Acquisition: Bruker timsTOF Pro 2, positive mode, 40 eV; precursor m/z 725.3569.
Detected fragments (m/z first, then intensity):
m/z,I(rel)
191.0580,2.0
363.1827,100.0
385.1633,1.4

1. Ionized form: [2M+H]+
2. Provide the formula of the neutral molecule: C21H22N4O2
3. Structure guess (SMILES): O=C(NCC1CCC(c2ccccc2)CC1)c1cc2c(=O)[nH]cnc2cn1
